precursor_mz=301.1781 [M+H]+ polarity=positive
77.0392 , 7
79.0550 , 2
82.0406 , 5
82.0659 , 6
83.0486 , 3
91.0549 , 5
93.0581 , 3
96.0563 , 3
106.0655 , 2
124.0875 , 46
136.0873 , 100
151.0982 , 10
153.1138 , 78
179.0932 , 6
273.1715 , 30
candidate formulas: C15H20N6O (+3.2 ppm), C19H24O3 (-5.7 ppm), C11H26ClFN4O2 (-6.7 ppm), C12H24N6OS (-8.0 ppm); 22 CHNOPSFCl formulas within 10 ppm
formula: C15H20N6O
smiles: C#CCCC1(CCC(=O)NCc2nnc3n2CCCC3)N=N1
instrument: Bruker timsTOF Pro 2
collision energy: stepped 20/40/60 eV
ccs: 167.9
